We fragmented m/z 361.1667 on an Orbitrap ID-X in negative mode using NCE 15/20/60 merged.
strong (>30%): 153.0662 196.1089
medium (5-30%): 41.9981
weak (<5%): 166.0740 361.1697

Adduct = [M-H]-
Neutral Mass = 362.1754
Formula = C18H23FN4O3
Groups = imide, urea, benzene ring, pyrrolidine, aryl fluoride
Smiles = CCc1ccc(NC(=O)N2CCC3(C2)NC(=O)N(C(C)C)C3=O)cc1F
